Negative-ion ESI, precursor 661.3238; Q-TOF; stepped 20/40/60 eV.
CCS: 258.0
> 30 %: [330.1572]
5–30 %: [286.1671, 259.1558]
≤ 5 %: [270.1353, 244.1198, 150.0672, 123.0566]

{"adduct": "[2M-H]-", "neutral_mass": "331.1644", "formula": "C16H21N5O3", "smiles": "CC(C)(C(=O)O)n1cc(NC(=O)c2ccnn2C2CCCC2)cn1"}
